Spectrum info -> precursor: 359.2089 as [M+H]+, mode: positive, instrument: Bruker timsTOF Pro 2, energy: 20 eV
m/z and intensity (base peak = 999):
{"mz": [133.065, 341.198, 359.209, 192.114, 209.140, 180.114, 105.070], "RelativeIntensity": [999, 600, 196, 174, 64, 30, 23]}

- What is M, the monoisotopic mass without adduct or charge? 358.2005
- Precursor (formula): C19H27N4O3+
- Formula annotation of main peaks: 341.198 C19H25N4O2+; 192.114 C10H14N3O+; 133.065 C9H9O+
- Which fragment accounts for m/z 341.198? C19H25N4O2+
- Neutral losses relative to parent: H2O (water) to 341.198
- Assigned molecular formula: C19H26N4O3
- Rings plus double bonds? 9
- Which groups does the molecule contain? amide; alcohol; benzene ring
- Structure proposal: c1(C)cc(C)cc(C(=O)NCC2CC(c3nn(C)c(=O)n3C)CC2O)c1
